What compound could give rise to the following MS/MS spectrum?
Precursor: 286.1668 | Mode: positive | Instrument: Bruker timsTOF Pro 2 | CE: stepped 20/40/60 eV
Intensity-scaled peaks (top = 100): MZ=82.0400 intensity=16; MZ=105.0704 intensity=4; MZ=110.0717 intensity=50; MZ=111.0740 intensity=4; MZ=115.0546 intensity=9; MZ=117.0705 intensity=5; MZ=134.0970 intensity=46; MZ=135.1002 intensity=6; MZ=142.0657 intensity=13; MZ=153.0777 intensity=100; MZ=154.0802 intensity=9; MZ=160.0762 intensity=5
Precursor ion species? [M+H]+
Calc. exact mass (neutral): 285.1590
Ion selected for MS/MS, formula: C15H20N5O+
Fragmentation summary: 153.0777 C6H9N4O+, 134.0970 C9H12N+, 110.0717 C5H8N3+
Which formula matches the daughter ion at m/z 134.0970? C9H12N+
How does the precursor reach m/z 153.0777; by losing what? C9H11N
Which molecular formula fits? C15H19N5O
Q: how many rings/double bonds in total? 9
Functional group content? urea; benzene ring
Q: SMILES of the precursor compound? CCn1cnnc1CNC(=O)N1CCc2ccccc2C1
